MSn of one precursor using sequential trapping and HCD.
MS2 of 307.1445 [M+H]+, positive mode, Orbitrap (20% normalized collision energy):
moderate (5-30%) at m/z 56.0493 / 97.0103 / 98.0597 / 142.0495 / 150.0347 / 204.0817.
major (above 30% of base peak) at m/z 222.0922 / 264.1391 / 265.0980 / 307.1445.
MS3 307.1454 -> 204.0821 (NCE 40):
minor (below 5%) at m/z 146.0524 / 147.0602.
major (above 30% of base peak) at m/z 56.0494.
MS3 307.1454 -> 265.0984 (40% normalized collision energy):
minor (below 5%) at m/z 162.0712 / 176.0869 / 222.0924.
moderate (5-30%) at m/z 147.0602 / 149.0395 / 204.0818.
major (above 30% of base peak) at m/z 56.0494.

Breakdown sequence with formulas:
C16H20FN2O3+ -(C4H9NO2)-> C12H11FNO+
C16H20FN2O3+ -(C3H6)-> C13H14FN2O3+
1. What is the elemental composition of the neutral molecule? C16H19FN2O3
2. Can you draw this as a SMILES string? CC1=C(C(=O)OC(C)C)C(c2ccccc2F)NC(=O)N1C
